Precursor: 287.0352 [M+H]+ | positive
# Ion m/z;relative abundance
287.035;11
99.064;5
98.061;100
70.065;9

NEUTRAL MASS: 286.0276
FORMULA: C12H12Cl2N2O2
PRECURSOR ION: C12H13Cl2N2O2+
GROUPS: amide; lactam; benzene ring; aryl chloride
SMILES: O=C1CCCC(C(=O)Nc2cc(Cl)cc(Cl)c2)N1
INSTRUMENT: Bruker timsTOF Pro 2
COLLISION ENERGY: stepped 20/40/60 eV
CCS: 172.1
